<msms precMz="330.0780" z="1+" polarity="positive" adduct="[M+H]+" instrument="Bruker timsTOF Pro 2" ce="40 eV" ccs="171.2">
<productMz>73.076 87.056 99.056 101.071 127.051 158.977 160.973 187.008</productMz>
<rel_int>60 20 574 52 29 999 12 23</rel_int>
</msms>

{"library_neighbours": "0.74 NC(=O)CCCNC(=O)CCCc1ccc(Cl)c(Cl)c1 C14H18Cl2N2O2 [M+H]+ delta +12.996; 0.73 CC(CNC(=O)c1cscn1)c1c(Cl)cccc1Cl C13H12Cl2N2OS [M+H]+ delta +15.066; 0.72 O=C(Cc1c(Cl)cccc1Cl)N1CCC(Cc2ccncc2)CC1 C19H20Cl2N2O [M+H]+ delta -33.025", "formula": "C14H17Cl2N3O2", "fragments": "158.977 C7H5Cl2+; 99.056 C4H7N2O+; 73.076 C3H9N2+", "name": "N-[1-(2,4-dichlorophenyl)propan-2-yl]-3-oxopiperazine-1-carboxamide", "smiles": "CC(Cc1ccc(Cl)cc1Cl)NC(=O)N1CCNC(=O)C1"}
